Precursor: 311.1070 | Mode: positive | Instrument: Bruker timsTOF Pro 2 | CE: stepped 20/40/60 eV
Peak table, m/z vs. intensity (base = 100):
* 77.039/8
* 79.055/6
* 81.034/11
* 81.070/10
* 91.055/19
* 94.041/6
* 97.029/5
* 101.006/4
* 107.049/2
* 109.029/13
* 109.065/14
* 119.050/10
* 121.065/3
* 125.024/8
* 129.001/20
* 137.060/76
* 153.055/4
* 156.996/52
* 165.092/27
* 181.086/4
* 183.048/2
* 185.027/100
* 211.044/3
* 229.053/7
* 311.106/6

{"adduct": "[M+H]+", "precursor_ion": "C14H19N2O4S+", "diagnostic_ions": "77.039 = phenyl", "formula": "C14H18N2O4S", "name": "1-(2,5-diethoxybenzenesulfonyl)-3-methyl-1H-pyrazole", "smiles": "CCOc1ccc(OCC)c(S(=O)(=O)n2ccc(C)n2)c1"}
